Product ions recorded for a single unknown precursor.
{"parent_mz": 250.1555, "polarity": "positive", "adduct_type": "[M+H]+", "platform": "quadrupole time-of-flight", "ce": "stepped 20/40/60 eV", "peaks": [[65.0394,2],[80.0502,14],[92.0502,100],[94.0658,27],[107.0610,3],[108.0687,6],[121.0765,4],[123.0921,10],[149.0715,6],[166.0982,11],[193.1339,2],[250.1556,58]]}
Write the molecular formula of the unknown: C13H19N3O2. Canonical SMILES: CN(Cc1cccnc1)C(=O)NC1CCOCC1.
